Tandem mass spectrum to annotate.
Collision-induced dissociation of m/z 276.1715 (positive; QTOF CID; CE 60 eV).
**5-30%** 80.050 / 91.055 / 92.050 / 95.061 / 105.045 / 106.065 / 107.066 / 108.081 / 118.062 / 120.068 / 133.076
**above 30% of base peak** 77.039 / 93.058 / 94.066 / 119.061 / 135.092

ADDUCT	[M+H]+
FORMULA	C15H21N3O2
SMILES	C1(NC(=O)C2CC23CCOC3)CCCc2c1cnn2C
